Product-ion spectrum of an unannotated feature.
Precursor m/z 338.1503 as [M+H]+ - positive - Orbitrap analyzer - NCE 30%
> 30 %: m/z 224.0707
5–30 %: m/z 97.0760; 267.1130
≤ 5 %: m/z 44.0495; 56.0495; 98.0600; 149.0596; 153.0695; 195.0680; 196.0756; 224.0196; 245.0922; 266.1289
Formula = C19H19N3O3
Rdbe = 12
Groups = amide, lactam, benzene ring
Smiles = O=C1CCN(C(=O)c2ccc(C(=O)Nc3ccccc3)cc2)CCN1
